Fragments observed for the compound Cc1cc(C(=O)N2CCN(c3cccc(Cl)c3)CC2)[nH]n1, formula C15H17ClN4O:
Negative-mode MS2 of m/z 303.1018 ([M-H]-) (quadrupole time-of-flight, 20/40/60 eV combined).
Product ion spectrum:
strong (>30%): 303.1025 191.0382
medium (5-30%): 195.0334 150.0671 126.0112 234.0438 111.0564 150.0116 81.0466
weak (<5%): 107.0619 66.0359
